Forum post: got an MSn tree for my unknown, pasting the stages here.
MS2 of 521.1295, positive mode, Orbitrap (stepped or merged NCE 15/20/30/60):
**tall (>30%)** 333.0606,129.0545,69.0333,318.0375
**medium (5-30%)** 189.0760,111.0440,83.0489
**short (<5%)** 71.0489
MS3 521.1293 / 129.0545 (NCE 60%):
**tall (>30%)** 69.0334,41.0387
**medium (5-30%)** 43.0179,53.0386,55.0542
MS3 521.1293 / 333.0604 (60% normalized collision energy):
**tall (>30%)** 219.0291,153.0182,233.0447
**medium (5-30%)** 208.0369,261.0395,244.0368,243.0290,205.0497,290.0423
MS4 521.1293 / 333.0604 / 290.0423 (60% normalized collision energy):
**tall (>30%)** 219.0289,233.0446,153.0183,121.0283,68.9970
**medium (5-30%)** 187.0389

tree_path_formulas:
C24H25O13+, minus C18H16O10 gives C6H9O3+
C24H25O13+, minus C8H12O5 gives C16H13O8+, minus C2H3O gives C14H10O7+
adduct	[M+H]+
formula	C24H24O13
class	Flavonoid glycosides
np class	Shikimates and Phenylpropanoids > Flavonoids > Flavonols
smiles	Oc1cc(-c2oc3cc(O)cc(O)c3c(=O)c2OC2OC(C)C(OC(C)=O)C(O)C2O)cc(O)c1OC
